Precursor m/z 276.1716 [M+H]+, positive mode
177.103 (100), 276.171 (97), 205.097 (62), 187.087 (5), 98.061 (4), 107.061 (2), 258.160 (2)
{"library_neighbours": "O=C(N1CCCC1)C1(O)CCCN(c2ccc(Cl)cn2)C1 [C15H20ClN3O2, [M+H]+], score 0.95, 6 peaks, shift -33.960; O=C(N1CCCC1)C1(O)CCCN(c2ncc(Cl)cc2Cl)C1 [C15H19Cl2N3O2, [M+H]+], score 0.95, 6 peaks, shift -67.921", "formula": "C15H21N3O2", "fragments": "205.097 C11H13N2O2+; 187.087 C11H11N2O+; 177.103 C10H13N2O+; 98.061 C5H8NO+", "smiles": "O=C(N1CCCC1)C1(O)CCCN(c2ccccn2)C1", "name": "1-(pyridin-2-yl)-3-(pyrrolidine-1-carbonyl)piperidin-3-ol", "instrument": "Bruker timsTOF Pro 2", "collision_energy": "20 eV", "ccs": "161.8"}
